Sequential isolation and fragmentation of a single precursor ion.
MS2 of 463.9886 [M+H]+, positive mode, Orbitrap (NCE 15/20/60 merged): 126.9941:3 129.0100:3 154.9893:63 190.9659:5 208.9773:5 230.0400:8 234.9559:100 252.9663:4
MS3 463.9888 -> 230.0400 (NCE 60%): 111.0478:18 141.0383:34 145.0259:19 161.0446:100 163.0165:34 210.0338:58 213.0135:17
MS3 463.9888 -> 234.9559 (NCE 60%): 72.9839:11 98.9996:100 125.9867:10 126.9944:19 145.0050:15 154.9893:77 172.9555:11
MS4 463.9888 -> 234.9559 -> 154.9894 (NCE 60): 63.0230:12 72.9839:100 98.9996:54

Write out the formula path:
C15H10ClF6NO5P+ -(C7H4ClO5P)-> C8H6F6N+
C15H10ClF6NO5P+ -(C8H5F6N)-> C7H5ClO5P+ -(HO3P)-> C7H4ClO2+
1. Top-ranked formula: C15H9ClF6NO5P
2. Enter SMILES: O=P(O)(O)Oc1ccc(Cl)cc1C(=O)Nc1cc(C(F)(F)F)cc(C(F)(F)F)c1
